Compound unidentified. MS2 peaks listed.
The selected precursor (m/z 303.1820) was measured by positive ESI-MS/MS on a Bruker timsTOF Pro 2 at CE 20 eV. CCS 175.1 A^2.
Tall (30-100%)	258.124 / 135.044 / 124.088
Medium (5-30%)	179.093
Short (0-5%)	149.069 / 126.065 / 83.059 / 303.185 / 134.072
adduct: [M+H]+
neutral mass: 302.1743
neutral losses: C2H7N (dimethylamine or ethylamine) to 258.124
formula: C16H22N4O2
rdbe: 8
groups: amide, phenol, tertiary amine, benzene ring, pyrazole
smiles: Cc1ccc(C(=O)NCC(c2cnn(C)c2)N(C)C)c(O)c1
